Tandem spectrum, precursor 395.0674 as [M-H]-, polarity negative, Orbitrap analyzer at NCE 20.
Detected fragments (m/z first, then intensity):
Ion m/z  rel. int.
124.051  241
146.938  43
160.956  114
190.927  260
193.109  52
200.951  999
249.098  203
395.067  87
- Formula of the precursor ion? C17H17Cl2N4O3-
- Which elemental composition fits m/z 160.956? C6H3Cl2O-
- Which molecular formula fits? C17H18Cl2N4O3
- Functional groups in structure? amide; benzene ring; pyrrolidine; pyrazole; aryl chloride
- Propose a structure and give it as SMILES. CC(=O)Nc1cnn(C2CCN(C(=O)COc3ccc(Cl)cc3Cl)C2)c1
- Library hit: N-(1-{1-[2-(2,4-dichlorophenoxy)acetyl]pyrrolidin-3-yl}-1H-pyrazol-4-yl)acetamide
